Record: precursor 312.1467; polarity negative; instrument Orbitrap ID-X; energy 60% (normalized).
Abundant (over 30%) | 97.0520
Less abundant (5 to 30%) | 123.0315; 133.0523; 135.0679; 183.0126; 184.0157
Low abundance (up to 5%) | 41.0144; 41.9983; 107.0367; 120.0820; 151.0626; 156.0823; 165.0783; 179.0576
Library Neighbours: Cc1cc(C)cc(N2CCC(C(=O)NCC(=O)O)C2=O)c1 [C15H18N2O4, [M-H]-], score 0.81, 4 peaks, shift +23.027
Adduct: [M-H]-
Neutral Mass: 313.1539
Candidate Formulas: C16H19N5O2 (+0.3 ppm), C16H27NOS2 (+1.8 ppm), C10H25Cl2N7 (-2.8 ppm), C11H20ClN9 (+3.1 ppm); 13 CHNOPSFCl formulas within 5 ppm
Formula: C16H19N5O2
Precursor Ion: C16H18N5O2-
Smiles: CCc1ccccc1N1CC(C(=O)Nc2n[nH]c(C)n2)CC1=O
